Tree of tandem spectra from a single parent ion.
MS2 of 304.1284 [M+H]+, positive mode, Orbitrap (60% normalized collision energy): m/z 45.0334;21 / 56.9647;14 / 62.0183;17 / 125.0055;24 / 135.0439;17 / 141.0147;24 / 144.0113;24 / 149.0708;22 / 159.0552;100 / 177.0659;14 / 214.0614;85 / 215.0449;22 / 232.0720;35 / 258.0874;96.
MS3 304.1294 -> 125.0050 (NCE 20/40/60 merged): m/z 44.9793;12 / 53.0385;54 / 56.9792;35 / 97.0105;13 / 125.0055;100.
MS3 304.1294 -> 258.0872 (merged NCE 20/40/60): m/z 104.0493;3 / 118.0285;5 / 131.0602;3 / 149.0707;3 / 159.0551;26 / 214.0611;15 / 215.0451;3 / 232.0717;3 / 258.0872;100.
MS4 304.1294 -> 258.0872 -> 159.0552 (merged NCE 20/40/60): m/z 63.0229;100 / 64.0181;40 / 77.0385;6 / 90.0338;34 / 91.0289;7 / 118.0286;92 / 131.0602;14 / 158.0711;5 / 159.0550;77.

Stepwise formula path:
C15H18N3O4+ -(C2H6O)-> C13H12N3O3+
{"formula": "C15H17N3O4", "smiles": "CCOCCn1cnc2c(oc3nc(OC)cc(C)c32)c1=O"}
